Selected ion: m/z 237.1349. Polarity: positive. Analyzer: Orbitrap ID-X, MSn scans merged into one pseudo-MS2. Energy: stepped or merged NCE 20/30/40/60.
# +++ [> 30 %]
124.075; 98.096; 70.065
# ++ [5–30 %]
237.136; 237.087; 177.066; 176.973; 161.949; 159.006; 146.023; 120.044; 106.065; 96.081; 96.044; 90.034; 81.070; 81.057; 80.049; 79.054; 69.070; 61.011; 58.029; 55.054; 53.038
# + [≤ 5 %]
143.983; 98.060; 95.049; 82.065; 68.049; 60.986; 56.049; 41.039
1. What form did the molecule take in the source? [M+H-H2O]+
2. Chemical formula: C11H18N4O3
3. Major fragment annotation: 124.075 C7H10NO+; 98.096 C6H12N+; 96.081 C6H10N+; 96.044 C5H6NO+; 81.070 C6H9+; 79.054 C6H7+; 70.065 C4H8N+; 58.029 C2H4NO+
4. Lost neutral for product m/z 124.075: C4H7N3O
5. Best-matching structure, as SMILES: Cc1nc(CNC(=O)N2CCCC(C)(O)C2)no1
